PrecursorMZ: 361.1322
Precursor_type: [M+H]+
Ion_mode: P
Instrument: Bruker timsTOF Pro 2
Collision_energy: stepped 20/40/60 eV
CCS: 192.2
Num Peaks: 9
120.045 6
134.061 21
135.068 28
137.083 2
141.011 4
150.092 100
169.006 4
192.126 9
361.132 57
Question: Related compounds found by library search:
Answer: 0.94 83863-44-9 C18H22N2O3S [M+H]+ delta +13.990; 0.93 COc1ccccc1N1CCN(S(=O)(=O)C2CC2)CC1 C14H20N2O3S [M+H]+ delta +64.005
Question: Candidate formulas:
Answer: C11H23Cl2FN6O2 (+1.6 ppm), C19H21ClN2O3 (+2.4 ppm), C9H19ClF2N8O3 (+3.5 ppm), C13H28O7S2 (-7.6 ppm), C14H19ClF2N6O (-7.7 ppm); 100 CHNOPSFCl formulas within 10 ppm
Question: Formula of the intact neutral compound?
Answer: C19H21ClN2O3
Question: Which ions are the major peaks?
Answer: 192.126 C11H16N2O+, 169.006 C8H6ClO2+, 150.092 C9H12NO+, 141.011 C7H6ClO+, 134.061 C8H8NO+, 120.045 C7H6NO+
Question: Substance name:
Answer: 2-chloro-4-{[4-(2-methoxyphenyl)piperazin-1-yl]methyl}benzoic acid
Question: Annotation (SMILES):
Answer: COc1ccccc1N1CCN(Cc2ccc(C(=O)O)c(Cl)c2)CC1
